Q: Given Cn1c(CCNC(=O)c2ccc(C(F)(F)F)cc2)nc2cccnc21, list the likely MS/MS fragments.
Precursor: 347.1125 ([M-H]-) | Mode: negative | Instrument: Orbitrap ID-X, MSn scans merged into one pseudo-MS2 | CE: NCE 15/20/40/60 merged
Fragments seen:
strong (>30%): 41.9983 [CNO-] 188.0325 [C8H5F3NO-]
medium (5-30%): 146.0717 [C8H8N3-] 145.0270 [C7H4F3-] 131.0482 [C7H5N3-]
weak (<5%): 347.1119 [C17H14F3N4O-]
